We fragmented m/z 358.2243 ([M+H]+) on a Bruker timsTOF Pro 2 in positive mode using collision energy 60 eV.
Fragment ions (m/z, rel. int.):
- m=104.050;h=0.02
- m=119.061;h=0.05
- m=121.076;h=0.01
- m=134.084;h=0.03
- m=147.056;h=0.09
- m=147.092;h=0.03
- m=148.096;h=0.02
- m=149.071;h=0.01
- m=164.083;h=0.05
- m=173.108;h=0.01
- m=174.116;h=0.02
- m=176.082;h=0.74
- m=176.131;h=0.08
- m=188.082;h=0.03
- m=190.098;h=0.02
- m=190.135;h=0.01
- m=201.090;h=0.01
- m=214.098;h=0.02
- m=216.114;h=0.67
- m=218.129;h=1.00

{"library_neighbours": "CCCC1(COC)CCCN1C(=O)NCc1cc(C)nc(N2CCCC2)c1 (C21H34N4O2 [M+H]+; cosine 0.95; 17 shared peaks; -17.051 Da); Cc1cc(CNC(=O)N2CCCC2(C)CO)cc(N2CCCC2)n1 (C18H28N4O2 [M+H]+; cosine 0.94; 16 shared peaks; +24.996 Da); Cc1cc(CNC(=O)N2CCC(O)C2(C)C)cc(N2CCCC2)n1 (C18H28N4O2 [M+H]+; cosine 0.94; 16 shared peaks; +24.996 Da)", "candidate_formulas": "C14H30F3N5S (-1.1 ppm), C19H27N5O2 (+1.5 ppm), C18H32ClN3O2 (-3.6 ppm), C17H26F3N5 (+8.4 ppm); 30 CHNOPSFCl formulas within 10 ppm", "formula": "C19H27N5O2", "precursor_ion": "C19H28N5O2+", "fragments": "218.129 C12H16N3O+, 216.114 C12H14N3O+, 176.131 C11H16N2+, 176.082 C9H10N3O+, 164.083 C8H10N3O+, 147.056 C8H7N2O+, 134.084 C8H10N2+, 119.061 C7H7N2+", "groups": "lactam; urea; pyridine; pyrrolidine", "smiles": "Cc1cc(CNC(=O)N2CCC3(CNC(=O)C3)C2)cc(N2CCCC2)n1", "name": "N-{[2-methyl-6-(pyrrolidin-1-yl)pyridin-4-yl]methyl}-8-oxo-2,7-diazaspiro[4.4]nonane-2-carboxamide"}
